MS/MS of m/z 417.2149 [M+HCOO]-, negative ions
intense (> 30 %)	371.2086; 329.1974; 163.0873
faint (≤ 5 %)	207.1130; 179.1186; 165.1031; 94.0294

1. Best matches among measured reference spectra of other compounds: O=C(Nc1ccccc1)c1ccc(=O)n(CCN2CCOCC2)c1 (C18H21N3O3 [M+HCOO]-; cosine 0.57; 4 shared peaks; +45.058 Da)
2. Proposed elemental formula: C20H28N4O3
3. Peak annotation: 371.2086 C20H27N4O3-; 329.1974 C18H25N4O2-; 163.0873 C9H11N2O-
4. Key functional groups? amide, pyridine, morpholine, pyrrolidine
5. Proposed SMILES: C1COCCN1c1cncc(C(=O)NC2CCCC3CN(C(C)=O)CC32)c1
6. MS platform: Bruker timsTOF Pro 2
7. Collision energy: 40 eV
8. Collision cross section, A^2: 204.7
